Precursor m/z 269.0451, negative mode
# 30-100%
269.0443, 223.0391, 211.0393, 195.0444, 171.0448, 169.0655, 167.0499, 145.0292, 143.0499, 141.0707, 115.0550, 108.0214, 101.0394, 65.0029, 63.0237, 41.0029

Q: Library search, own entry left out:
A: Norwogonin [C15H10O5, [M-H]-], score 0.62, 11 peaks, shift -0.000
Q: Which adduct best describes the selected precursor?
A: [M-H]-
Q: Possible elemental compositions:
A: C7H11F5O5 (-1.1 ppm), C15H10O5 (-1.7 ppm), C6H9F3N6OS (+4.9 ppm), C16H14S2 (-4.9 ppm); 20 CHNOPSFCl formulas within 5 ppm
Q: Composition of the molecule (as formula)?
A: C15H10O5
Q: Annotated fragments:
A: 223.0391 C14H7O3-
Q: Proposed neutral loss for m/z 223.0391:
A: CH2O2
Q: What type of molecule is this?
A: Phenylpropanoids and polyketides > Flavonoids > Flavones
Q: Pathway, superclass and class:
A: Shikimates and Phenylpropanoids; Flavonoids; Flavonols
Q: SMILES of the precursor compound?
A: O=c1c(O)c(-c2ccccc2)oc2cc(O)cc(O)c12
Q: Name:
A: Galangin
Q: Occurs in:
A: Populus candicans, Populus balsamifera, Populus alba, among others
Q: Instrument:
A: Orbitrap ID-X
Q: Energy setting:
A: NCE 60%
